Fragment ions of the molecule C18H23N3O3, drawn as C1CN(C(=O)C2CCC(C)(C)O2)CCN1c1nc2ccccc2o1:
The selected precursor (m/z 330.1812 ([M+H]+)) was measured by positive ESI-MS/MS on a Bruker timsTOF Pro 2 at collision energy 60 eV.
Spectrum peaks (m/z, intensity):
#1 ion 161.0713: 999 <C9H9N2O+>
#2 ion 81.0701: 815 <C6H9+>
#3 ion 79.0545: 442 <C6H7+>
#4 ion 204.1135: 253 <C11H14N3O+>
#5 ion 134.0603: 231 <C8H8NO+>
#6 ion 135.0561: 189 <C7H7N2O+>
#7 ion 120.0441: 129 <C7H6NO+>
#8 ion 77.0391: 121 <C6H5+>
#9 ion 91.0546: 94 <C7H7+>
#10 ion 70.0652: 91 <C4H8N+>
#11 ion 93.0335: 88 <C6H5O+>
#12 ion 117.0572: 64
Collision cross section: 176.5
